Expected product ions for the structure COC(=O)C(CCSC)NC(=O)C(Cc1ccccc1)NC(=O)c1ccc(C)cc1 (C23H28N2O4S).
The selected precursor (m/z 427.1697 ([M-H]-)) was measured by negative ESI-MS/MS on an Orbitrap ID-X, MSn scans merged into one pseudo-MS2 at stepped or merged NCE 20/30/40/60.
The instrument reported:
41.998 89 = CNO-
46.996 100 = CH3S-
115.055 12 = C9H7-
116.050 7 = C8H6N-
134.060 84 = C8H8NO-
158.027 10 = C6H8NO2S-
166.065 5
168.081 6
169.065 3
186.055 6 = C11H8NO2-
209.096 3
212.071 52 = C13H10NO2-
232.079 4 = C13H14NOS-
236.106 5 = C16H14NO-
260.074 80 = C14H14NO2S-
292.099 40
303.149 21 = C20H19N2O-
351.151 17 = C21H23N2OS-
395.141 10 = C22H23N2O3S-
427.167 18 = C23H27N2O4S-
